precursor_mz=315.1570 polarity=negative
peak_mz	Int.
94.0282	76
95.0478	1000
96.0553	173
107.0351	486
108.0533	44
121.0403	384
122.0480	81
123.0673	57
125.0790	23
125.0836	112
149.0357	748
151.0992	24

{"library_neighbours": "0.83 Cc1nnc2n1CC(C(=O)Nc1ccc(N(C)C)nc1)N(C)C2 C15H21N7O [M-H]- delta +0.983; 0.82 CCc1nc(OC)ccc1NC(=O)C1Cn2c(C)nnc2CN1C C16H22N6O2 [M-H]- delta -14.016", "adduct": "[M-H]-", "candidate_formulas": "C15H28N2OS2 (-0.1 ppm), C15H20N6O2 (-1.6 ppm), C8H25FN8S2 (+4.8 ppm), C23H21F (+4.9 ppm), C15H25FN2O2S (+7.0 ppm); 30 CHNOPSFCl formulas within 10 ppm", "formula": "C15H20N6O2", "precursor_ion": "C15H19N6O2-", "fragments": "149.0357 C7H5N2O2-, 121.0403 C6H5N2O-, 107.0351 C4H3N4-", "smiles": "COc1ccc(NC(=O)C2Cn3c(C)nnc3CN2C)c(C)n1", "instrument": "Bruker timsTOF Pro 2", "collision_energy": "60 eV", "ccs": "200.2"}
